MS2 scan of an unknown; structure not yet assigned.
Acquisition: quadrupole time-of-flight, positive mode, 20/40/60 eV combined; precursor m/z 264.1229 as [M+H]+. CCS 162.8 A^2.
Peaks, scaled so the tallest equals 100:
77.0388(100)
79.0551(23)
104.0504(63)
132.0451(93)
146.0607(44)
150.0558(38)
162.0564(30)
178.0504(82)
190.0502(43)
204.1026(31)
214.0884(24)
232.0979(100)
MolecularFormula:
C14H17NO4
Identify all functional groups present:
carboxylic acid, amide, methoxy, benzene ring
What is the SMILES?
COC(C(=O)Nc1ccc(C)c(C(=O)O)c1)C1CC1
